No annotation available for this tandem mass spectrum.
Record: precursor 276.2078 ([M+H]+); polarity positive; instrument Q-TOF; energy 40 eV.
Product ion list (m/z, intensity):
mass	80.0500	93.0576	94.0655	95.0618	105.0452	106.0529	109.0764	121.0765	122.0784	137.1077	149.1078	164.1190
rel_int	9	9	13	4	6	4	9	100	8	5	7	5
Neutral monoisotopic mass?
275.1998
Which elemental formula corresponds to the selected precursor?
C16H26N3O+
Fragment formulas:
121.0765 C7H9N2+, 109.0764 C6H9N2+, 94.0655 C6H8N+, 93.0576 C6H7N+, 80.0500 C5H6N+
Name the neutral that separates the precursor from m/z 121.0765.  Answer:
C9H17NO
Which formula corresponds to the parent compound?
C16H25N3O
Structure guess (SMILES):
C=C(C)CC(C)C(=O)NCc1c(C2CCC2)cnn1C
